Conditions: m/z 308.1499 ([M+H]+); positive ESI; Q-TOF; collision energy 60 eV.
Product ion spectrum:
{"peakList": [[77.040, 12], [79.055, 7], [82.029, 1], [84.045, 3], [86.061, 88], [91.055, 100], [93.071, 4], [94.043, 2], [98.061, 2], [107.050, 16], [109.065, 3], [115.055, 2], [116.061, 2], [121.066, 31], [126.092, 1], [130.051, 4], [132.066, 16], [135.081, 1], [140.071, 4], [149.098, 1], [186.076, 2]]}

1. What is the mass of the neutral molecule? 307.1420
2. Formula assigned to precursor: C16H22NO5+
3. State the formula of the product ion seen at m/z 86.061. C4H8NO+
4. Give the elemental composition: C16H21NO5
5. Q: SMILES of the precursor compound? CCC(Oc1ccccc1C)C(=O)N1CCOC(C(=O)O)C1
6. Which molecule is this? 4-[2-(2-methylphenoxy)butanoyl]morpholine-2-carboxylic acid
